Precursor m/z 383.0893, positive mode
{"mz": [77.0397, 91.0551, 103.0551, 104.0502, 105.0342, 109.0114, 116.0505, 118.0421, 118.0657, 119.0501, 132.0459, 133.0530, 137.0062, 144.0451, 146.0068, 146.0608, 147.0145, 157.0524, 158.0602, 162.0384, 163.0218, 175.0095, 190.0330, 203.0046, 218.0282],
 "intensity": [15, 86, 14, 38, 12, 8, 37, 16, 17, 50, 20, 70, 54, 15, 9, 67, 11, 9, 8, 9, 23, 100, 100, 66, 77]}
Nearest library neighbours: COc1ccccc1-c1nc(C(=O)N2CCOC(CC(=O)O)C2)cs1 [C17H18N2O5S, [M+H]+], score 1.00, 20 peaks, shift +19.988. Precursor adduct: [M+H]+. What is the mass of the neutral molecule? 382.0810. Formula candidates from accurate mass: C20H18N2O2S2 (+2.8 ppm), C11H25Cl2FN4OS2 (-2.8 ppm), C10H16FN6O7P (+4.7 ppm); 186 CHNOPSFCl formulas within 10 ppm. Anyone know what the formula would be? C20H18N2O2S2. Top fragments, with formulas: 190.0330 C10H8NOS+, 175.0095 C9H5NOS+, 91.0551 C7H7+. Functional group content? amide; methoxy; thioether; benzene ring; thiazole. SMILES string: COc1ccccc1-c1nc(C(=O)N2c3ccccc3SCC2C)cs1. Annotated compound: 4-[2-(2-methoxyphenyl)-1,3-thiazole-4-carbonyl]-3-methyl-3,4-dihydro-2H-1,4-benzothiazine. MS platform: Bruker timsTOF Pro 2. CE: 60 eV. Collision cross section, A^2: 187.8.
